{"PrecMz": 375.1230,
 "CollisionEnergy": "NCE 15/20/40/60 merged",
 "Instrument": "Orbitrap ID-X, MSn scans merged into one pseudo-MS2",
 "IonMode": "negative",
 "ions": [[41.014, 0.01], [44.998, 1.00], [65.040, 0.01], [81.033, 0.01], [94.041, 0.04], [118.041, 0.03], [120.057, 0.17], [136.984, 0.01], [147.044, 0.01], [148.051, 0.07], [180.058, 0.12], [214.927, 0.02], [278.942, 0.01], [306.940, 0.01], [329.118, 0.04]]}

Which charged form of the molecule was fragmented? [M+HCOO]-. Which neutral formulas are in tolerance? C17H19ClN4O (+0.2 ppm), C17H18F4O2 (+1.5 ppm), C14H19F5O3 (-1.9 ppm), C11H20F2N2O7 (+2.8 ppm), C15H18N6OS (-4.5 ppm); 32 CHNOPSFCl formulas within 5 ppm. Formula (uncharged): C17H19ClN4O. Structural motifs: amide, benzene ring, aryl chloride. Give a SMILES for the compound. CC1(C)CN(C(=O)C2CCc3nncn3C2)c2cccc(Cl)c21.
